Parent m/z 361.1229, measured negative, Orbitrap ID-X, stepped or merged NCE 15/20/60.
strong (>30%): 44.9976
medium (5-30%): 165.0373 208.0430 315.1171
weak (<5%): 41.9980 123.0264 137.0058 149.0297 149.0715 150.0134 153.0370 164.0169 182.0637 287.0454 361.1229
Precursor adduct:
[M+HCOO]-
Give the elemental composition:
C17H20N2O2S
Annotation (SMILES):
CSc1ccc(C(O)CNC(=O)NCc2ccccc2)cc1
